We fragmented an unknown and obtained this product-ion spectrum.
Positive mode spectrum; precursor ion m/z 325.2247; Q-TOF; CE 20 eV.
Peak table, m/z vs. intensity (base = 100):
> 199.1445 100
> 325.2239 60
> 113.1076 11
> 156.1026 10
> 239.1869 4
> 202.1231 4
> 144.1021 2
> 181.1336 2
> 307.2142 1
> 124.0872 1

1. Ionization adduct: [M+H]+
2. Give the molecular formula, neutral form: C16H28N4O3
3. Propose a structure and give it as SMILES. CC(C)(O)C(=O)N1CCCN(Cc2noc(C(C)(C)C)n2)CC1
